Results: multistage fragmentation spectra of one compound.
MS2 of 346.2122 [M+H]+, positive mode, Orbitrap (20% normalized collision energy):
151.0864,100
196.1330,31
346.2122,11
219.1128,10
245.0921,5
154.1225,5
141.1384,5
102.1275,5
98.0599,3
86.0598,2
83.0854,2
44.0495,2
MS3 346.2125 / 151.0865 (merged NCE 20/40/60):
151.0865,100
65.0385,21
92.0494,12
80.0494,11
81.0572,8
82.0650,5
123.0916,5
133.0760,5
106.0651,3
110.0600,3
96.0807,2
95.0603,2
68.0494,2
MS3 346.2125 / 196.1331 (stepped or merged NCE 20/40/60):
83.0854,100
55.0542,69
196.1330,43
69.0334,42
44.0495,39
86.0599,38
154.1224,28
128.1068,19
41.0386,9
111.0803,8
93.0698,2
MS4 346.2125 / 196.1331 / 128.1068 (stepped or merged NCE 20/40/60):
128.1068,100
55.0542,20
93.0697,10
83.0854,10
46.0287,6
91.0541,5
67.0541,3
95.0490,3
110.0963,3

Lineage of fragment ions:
C19H28N3O3+, minus C11H17NO2 gives C8H11N2O+
C19H28N3O3+, minus C8H10N2O gives C11H18NO2+, minus C4H4O gives C7H14NO+
1. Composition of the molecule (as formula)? C19H27N3O3
2. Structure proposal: Cc1cnc2c(c1)N(C(=O)CC(C)NC(=O)C1CCCCC1)CCO2
